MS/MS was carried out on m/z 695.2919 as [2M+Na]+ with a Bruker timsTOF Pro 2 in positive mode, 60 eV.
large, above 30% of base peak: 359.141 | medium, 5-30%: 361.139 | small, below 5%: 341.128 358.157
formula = C17H24N2O3S
